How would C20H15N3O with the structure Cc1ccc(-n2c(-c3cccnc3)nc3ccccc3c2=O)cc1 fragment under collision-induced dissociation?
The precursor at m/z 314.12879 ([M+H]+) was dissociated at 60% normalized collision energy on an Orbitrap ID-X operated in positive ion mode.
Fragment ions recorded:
91.05406 234
105.04456 42
109.06459 59
119.06020 87
195.09158 999
206.07127 27
224.08205 29
314.12872 71
